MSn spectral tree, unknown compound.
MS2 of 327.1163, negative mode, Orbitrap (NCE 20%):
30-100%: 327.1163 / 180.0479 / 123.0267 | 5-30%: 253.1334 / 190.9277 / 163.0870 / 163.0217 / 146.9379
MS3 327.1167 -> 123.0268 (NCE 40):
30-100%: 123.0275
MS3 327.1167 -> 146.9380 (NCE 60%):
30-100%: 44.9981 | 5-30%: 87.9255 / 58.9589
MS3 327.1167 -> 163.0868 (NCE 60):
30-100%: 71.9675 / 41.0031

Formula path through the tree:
C18H19N2O2S- -(C11H12N2O2)-> C7H7S-
C18H19N2O2S- -(C9H8OS)-> C9H11N2O-
1. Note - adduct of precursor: [M-H]-
2. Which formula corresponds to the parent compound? C18H20N2O2S
3. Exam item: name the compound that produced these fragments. N'-(3-methoxy-4-methylbenzylidene)-2-[(2-methylphenyl)sulfanyl]acetohydrazide
4. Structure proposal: COc1cc(C=NNC(=O)CSc2ccccc2C)ccc1C
